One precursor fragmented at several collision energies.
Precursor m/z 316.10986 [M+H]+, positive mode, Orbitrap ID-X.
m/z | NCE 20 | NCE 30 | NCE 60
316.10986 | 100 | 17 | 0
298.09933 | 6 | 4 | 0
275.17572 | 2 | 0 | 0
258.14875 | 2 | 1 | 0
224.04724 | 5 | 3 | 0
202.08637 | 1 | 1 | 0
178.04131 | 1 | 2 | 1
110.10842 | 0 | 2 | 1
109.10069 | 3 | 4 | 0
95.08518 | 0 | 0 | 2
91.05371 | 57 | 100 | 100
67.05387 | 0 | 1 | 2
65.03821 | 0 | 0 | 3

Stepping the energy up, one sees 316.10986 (C18H19ClNO2+) lose its lead to 91.05371 (C7H7+).
formula: C18H18ClNO2
smiles: O=C(O)C1CN(Cc2ccccc2)CC1c1ccc(Cl)cc1
